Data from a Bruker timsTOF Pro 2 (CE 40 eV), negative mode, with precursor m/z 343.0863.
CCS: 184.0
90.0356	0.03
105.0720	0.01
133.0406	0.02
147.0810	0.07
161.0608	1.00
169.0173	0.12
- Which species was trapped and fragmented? [M-H]-
- Which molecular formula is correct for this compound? C18H17ClN2O3
- Groups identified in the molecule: amide; benzene ring; aryl chloride
- Structure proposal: Cc1cc2c(cc1C)C(C(=O)Nc1cc(C(N)=O)ccc1Cl)CO2
- Name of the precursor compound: N-(5-carbamoyl-2-chlorophenyl)-5,6-dimethyl-2,3-dihydro-1-benzofuran-3-carboxamide
